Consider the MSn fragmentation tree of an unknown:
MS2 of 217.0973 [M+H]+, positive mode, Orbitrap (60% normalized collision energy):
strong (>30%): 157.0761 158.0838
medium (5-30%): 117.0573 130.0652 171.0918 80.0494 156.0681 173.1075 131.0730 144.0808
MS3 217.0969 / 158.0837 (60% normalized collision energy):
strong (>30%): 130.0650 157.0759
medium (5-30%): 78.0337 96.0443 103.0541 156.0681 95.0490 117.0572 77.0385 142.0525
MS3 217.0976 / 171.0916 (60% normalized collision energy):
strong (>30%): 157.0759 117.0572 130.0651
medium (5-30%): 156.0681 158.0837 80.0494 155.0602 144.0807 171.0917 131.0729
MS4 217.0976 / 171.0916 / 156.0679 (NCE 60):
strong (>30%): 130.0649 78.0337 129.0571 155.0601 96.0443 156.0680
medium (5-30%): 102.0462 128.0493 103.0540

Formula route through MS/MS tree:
C12H13N2O2+, minus C2H3O2 gives C10H10N2+
C12H13N2O2+, minus CH2O2 gives C11H11N2+, minus CH3 gives C10H8N2+
- State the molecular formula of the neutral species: C12H12N2O2
- Candidate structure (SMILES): Cc1cc(C(=O)O)c(C)n1-c1cccnc1
